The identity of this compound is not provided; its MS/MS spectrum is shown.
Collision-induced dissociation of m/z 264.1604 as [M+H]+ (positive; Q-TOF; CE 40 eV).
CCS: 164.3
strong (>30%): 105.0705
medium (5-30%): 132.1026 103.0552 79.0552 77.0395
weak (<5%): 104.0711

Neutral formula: C15H21NO3. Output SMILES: CCOC(=O)CN(CC)C(=O)Cc1ccc(C)cc1.
